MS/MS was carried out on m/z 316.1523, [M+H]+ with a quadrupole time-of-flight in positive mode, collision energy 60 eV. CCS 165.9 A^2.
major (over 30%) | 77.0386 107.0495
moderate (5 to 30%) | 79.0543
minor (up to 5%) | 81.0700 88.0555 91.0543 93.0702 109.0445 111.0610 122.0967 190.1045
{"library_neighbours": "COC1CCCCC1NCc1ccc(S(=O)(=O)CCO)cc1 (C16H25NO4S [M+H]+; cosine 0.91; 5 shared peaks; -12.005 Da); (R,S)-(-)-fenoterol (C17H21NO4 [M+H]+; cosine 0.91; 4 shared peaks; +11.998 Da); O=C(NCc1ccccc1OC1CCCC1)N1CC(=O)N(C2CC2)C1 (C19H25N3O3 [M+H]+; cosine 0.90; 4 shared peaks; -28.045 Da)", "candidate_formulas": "C16H20F3NO2 (+1.3 ppm), C13H21F4NO3 (-2.3 ppm), C12H27Cl2N3O2 (-9.5 ppm); 37 CHNOPSFCl formulas within 10 ppm", "formula": "C16H20F3NO2", "rdbe": "6", "groups": "amide, phenol, benzene ring, trifluoromethyl", "smiles": "FC(F)(F)C1CCCCC1C(=O)N(C)Cc1ccc(O)cc1"}
